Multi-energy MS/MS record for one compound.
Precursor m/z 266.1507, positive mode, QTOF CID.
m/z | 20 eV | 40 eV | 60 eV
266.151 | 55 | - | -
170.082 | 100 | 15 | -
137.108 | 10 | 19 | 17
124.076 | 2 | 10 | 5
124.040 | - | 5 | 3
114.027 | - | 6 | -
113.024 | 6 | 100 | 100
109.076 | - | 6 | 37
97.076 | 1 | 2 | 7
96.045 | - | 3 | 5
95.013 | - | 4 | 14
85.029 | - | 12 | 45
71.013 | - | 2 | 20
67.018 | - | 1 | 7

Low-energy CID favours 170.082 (C8H12NO3+), whereas high-energy CID favours 113.024 (C5H5O3+).
adduct	[M+H]+
fragments	170.082 C8H12NO3+; 137.108 C8H13N2+; 113.024 C5H5O3+; 109.076 C6H9N2+; 95.013 C5H3O2+; 85.029 C4H5O2+; 71.013 C3H3O2+
formula	C13H19N3O3
smiles	Cc1cc(C)n(CCCNC(=O)C2CC2C(=O)O)n1
